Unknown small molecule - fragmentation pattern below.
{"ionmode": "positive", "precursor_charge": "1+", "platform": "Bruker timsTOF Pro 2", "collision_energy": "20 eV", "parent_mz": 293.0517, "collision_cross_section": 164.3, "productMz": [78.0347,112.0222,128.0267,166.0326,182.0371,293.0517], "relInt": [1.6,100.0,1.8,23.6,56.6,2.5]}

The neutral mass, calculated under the [M+H]+ assumption, is 293.0517 - 1.0073 = 292.0444 Da.
Within 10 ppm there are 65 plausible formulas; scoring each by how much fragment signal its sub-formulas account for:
C14H13ClN2OS +2.4 ppm, 100%
C12H12N4OS2 -2.8 ppm, 100%
C8H9FN4O7 -3.8 ppm, 100%
NOTE: C14H13ClN2OS and C12H12N4OS2 tie on coverage -> reporting C14H13ClN2OS (+2.4 ppm, RDBE 9)
Product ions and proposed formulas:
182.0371 C9H9ClNO+, loss of C5H5NS
166.0326 C8H8NOS+, loss of C6H6ClN
112.0222 C5H6NS+, loss of C9H8ClNO
These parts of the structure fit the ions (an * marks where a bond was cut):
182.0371 *CCC(=O)Nc1ccccc1Cl
166.0326 *C(=O)CCSc1ccccn1
112.0222 *Sc1ccccn1
The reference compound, O=C(CCSc1ccccn1)Nc1ccccc1Cl, has the formula C14H13ClN2OS.
